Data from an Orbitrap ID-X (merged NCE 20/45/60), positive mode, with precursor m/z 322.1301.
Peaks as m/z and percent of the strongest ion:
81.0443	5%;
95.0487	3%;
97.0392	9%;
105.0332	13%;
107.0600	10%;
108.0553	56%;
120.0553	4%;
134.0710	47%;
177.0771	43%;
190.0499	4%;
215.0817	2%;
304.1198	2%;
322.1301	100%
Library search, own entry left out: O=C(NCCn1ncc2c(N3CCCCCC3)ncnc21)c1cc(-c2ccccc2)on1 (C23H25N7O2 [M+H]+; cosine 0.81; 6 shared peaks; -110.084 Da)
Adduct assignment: [M+H]+
Elemental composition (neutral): C17H15N5O2
Give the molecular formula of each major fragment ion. 177.0771 C8H9N4O+; 134.0710 C7H8N3+; 120.0553 C6H6N3+; 108.0553 C5H6N3+; 107.0600 C6H7N2+; 97.0392 C4H5N2O+; 81.0443 C4H5N2+
Putative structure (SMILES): O=C(NC1CN(c2cnccn2)C1)c1cc(-c2ccccc2)on1
